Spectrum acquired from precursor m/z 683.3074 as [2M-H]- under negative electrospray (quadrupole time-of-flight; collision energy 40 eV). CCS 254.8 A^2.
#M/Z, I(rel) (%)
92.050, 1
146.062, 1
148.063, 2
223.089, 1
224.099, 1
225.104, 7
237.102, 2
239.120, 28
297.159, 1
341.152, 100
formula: C19H22N2O4
smiles: Cc1ncc(C(=O)O)cc1C(=O)N(Cc1ccccc1)CC(C)(C)O
